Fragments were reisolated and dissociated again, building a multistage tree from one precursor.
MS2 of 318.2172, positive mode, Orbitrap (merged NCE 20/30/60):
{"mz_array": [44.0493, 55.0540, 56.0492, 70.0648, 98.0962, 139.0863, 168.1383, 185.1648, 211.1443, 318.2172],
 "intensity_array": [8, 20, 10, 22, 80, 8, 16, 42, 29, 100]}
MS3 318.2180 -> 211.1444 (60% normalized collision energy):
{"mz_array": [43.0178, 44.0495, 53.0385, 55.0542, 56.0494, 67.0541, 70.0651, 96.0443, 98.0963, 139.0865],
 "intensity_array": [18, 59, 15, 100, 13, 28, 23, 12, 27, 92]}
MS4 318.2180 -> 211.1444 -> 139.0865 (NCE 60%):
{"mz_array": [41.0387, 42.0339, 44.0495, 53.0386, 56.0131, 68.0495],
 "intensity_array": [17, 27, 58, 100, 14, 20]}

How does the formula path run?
C18H28N3O2+ -(C7H9N)-> C11H19N2O2+ -(C4H8O)-> C7H11N2O+
1. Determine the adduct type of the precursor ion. [M+H]+
2. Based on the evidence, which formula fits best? C18H27N3O2
3. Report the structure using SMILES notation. C(=O)(Nc1cccc(C)c1)NC1CCN(CC2CCOC2)CC1
